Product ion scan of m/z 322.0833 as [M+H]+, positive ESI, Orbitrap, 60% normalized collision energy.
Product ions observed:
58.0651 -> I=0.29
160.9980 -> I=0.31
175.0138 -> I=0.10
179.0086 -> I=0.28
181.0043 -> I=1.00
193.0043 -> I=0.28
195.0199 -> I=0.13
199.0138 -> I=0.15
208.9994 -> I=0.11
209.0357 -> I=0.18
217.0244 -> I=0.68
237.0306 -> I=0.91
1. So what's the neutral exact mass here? 321.0759
2. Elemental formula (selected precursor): C12H15F3N3O2S+
3. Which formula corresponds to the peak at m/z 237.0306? C8H8F3N2OS+
4. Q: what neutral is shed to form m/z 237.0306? C4H7NO
5. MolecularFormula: C12H14F3N3O2S
6. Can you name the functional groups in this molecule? amide, aniline nitrogen, morpholine, thiazole, trifluoromethyl
7. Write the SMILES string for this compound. O=C(NC1CC1)C1CN(c2nc(C(F)(F)F)cs2)CCO1
